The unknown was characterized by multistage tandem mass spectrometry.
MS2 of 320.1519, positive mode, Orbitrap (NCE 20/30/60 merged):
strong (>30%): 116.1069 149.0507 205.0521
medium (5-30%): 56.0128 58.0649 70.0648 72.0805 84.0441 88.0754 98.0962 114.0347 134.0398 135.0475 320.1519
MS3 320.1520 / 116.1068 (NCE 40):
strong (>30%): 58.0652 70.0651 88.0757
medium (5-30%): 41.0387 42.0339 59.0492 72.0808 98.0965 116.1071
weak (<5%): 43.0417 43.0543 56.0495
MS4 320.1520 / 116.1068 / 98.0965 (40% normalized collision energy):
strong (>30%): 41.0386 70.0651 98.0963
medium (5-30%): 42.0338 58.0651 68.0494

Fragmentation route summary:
C15H19FN5O2+, minus C9H5FN4O gives C6H14NO+, minus H2O gives C6H12N+
Adduct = [M+H]+
Formula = C15H18FN5O2
Smiles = CC1COCCCN1C(=O)Nc1ccn(-c2ncccc2F)n1
